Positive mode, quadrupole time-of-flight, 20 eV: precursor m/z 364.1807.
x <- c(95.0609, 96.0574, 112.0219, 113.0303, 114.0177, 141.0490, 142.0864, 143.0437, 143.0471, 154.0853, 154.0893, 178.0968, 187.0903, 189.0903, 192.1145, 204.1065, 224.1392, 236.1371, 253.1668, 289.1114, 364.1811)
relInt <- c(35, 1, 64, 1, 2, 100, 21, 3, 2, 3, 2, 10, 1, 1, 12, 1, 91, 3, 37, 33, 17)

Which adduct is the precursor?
[M+H]+
Give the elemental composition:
C17H25N5O2S
Structure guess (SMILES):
COCCN1C(=O)CC(CNCc2cnc(C)s2)C1c1cnn(C)c1
